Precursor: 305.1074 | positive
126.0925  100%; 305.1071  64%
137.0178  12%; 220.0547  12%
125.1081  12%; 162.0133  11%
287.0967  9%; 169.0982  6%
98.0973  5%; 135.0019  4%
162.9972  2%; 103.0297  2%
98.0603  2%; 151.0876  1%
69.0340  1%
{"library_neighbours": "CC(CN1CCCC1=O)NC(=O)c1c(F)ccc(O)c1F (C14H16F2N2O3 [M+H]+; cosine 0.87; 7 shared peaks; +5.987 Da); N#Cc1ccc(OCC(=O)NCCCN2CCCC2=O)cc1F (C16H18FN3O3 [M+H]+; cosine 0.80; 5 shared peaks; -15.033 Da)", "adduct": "[M+H]+", "formula": "C14H16N4O2S", "fragments": "220.0547 C10H10N3OS+, 137.0178 C6H5N2S+, 126.0925 C7H12NO+", "rdbe": "9", "smiles": "CC(CN1CCCC1=O)NC(=O)c1nc2cccnc2s1", "name": "N-[1-(2-oxopyrrolidin-1-yl)propan-2-yl]-[1,3]thiazolo[5,4-b]pyridine-2-carboxamide", "instrument": "Bruker timsTOF Pro 2", "collision_energy": "20/40/60 eV combined", "ccs": "169.8"}
